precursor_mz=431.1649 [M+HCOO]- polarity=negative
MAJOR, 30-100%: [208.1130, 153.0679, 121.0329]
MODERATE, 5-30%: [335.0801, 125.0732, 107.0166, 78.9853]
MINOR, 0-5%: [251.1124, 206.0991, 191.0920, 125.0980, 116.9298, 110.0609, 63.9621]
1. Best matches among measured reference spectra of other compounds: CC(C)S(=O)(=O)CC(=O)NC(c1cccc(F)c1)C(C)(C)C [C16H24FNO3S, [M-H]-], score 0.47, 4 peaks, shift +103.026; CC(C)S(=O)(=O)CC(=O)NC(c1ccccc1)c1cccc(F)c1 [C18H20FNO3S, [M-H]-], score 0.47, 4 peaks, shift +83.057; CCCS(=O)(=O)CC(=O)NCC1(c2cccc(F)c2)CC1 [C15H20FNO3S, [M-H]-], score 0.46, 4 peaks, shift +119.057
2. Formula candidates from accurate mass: C21H26N2O3S (+0.7 ppm), C15H32Cl2N4OS (-1.8 ppm), C18H27FN2O4S (-2.2 ppm), C18H24F6O2 (-3.5 ppm), C21H26F4S (-6.3 ppm); 100 CHNOPSFCl formulas within 10 ppm
3. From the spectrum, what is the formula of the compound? C21H26N2O3S
4. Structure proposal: CC(C)S(=O)(=O)CCNC(=O)N1Cc2ccccc2C(c2ccccc2)C1
5. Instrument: Bruker timsTOF Pro 2
6. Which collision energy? 40 eV
7. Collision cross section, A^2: 202.6
